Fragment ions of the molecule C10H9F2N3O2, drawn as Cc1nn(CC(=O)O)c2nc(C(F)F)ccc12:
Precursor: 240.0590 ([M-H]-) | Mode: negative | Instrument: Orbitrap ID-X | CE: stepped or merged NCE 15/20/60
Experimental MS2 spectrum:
88.0188 10
108.0250 5
115.0297 6
128.0314 5
135.0360 5
140.0249 3
143.0424 3
144.0564 6
155.0483 3
175.0546 4
176.0626 25
181.0454 4
194.0531 2
195.0610 4
196.0688 100
240.0589 12
